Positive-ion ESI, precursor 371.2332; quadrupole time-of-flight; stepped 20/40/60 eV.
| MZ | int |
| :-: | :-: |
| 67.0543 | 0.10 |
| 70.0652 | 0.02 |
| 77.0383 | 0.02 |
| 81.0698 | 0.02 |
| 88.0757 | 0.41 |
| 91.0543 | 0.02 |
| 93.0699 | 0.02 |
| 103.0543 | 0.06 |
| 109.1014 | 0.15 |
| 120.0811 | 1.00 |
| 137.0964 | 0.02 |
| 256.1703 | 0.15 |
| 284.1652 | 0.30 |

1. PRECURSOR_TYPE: [M+H]+
2. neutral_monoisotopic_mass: 370.2256
3. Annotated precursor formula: C22H31N2O3+
4. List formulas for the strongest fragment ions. 284.1652 C18H22NO2+, 256.1703 C17H22NO+, 120.0811 C8H10N+, 109.1014 C8H13+, 103.0543 C8H7+, 88.0757 C4H10NO+, 67.0543 C5H7+
5. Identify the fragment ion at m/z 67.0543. C5H7+
6. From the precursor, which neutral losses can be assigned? C4H9NO (morpholine) to 284.1652
7. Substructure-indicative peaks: 120.0811 = phenylalanine immonium
8. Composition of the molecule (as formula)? C22H30N2O3
9. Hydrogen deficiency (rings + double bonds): 9
10. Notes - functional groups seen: amide; benzene ring; morpholine
11. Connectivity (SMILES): O=C(NC(Cc1ccccc1)C(=O)N1CCOCC1)C1CCC2CC2CC1
